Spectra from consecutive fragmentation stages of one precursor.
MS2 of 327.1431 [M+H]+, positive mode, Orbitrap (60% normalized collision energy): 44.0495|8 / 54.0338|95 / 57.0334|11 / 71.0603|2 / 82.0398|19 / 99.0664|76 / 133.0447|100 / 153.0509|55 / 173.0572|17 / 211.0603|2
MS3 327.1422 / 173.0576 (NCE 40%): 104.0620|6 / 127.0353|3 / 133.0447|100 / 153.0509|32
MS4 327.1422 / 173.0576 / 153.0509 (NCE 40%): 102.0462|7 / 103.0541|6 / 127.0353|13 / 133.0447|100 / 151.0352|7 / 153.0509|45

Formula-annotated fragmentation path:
C15H18F3N4O+, minus C6H10N4O gives C9H8F3+, minus FH gives C9H7F2+
1. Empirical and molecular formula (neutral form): C15H17F3N4O
2. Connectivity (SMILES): CCC(=O)NCc1cn(C(C)c2ccc(C(F)(F)F)cc2)nn1
